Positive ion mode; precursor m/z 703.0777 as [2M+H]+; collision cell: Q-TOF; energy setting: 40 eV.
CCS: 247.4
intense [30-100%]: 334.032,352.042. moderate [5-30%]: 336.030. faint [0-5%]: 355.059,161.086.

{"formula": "C14H13N3O4S2", "fragments": "352.042 C14H14N3O4S2+"}
